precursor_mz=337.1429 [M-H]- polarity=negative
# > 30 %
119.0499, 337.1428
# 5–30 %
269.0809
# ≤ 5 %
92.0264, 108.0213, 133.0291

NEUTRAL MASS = 338.1518
FORMULA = C21H22O4
PRECURSOR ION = C21H21O4-
FRAGMENTS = 269.0809 C16H13O4-; 119.0499 C8H7O-
NEUTRAL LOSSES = C5H8 (isoprene (C5H8)) to 269.0809
NP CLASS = Shikimates and Phenylpropanoids / Flavonoids
SMILES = COc1cc2c(cc1CC=C(C)C)C(=O)CC(c1ccc(O)cc1)O2
NAME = Bavachinin
MAIN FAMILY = Fabaceae
INSTRUMENT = Orbitrap ID-X
COLLISION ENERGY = merged NCE 20/30/60
